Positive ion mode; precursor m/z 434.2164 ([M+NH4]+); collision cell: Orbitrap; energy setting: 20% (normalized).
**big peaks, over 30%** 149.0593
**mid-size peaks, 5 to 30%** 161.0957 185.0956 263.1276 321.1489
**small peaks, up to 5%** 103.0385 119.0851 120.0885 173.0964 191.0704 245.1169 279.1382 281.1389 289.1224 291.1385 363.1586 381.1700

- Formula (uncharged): C23H28O7
- Substructure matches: alcohol, benzene ring
- Structure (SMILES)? CCc1ccc(C2OC(CO)C(O)C(O)C2O)cc1Cc1ccc2c(c1)OCCO2
- Structure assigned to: Licogliflozin
